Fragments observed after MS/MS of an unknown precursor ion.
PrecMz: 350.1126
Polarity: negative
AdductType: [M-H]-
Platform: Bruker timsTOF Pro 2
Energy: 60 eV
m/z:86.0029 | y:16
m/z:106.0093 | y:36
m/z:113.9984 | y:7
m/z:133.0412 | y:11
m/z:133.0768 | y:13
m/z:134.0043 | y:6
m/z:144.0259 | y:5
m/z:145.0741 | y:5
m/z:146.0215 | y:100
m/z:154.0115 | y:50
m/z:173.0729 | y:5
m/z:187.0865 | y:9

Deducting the [M-H]- adduct from the precursor gives 350.1126 + 1.0073 = 351.1199 Da.
Mass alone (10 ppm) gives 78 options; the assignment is C17H16F3N3O2, error +1.2 ppm, RDBE 10.
How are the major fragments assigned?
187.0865 C11H11N2O-, loss of C6H4F3NO
146.0215 C6H3F3N-, loss of C11H12N2O2
145.0741 C9H9N2-, loss of C8H6F3NO2
134.0043 C7HFNO-, loss of C10H14F2N2O
133.0768 C8H9N2-, loss of C9H6F3NO2
133.0412 C7H5N2O-, loss of C10H10F3NO
106.0093 C6HFN-, loss of C11H14F2N2O2
86.0029 C6N-, loss of C11H15F3N2O2
Compound: CC(=O)Nc1cccc(NC(C)C(=O)Nc2ccc(F)c(F)c2F)c1; Formula: C17H16F3N3O2
